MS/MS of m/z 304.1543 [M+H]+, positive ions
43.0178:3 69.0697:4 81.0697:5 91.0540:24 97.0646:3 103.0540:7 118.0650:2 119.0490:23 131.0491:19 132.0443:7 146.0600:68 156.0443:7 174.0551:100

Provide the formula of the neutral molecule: C17H21NO4. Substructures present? amide; methoxy; benzene ring; furan. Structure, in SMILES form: COCc1c(C(=O)NC2(C)CCOCC2)oc2ccccc12. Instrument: Orbitrap ID-X. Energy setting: 60% (normalized).
